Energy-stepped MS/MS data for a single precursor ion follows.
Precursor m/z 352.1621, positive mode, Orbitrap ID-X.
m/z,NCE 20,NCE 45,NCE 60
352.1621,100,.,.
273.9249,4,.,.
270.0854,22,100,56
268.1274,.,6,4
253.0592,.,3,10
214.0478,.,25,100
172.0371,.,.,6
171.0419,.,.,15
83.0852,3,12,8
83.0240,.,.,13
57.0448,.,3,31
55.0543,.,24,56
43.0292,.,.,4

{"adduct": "[M+H]+", "formula": "C18H20F3N3O", "smiles": "COc1cc(-c2ccc(C(F)(F)F)cc2)nc(NC2CCCCC2)n1"}
